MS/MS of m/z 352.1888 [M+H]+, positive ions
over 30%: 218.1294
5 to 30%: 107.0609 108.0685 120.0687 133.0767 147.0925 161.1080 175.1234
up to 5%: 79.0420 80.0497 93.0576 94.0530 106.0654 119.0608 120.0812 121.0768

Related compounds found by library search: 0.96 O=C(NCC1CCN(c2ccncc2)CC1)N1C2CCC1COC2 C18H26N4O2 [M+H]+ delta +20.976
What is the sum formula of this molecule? C18H21N7O
Formula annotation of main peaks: 218.1294 C12H16N3O+, 161.1080 C10H13N2+, 120.0687 C7H8N2+, 108.0685 C6H8N2+, 107.0609 C6H7N2+
Q: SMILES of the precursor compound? n1c(C(=O)NCC2CCN(c3ccncc3)CC2)nc2nccc(C)n12
Instrument: Bruker timsTOF Pro 2
Which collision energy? 60 eV
Collision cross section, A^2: 187.0
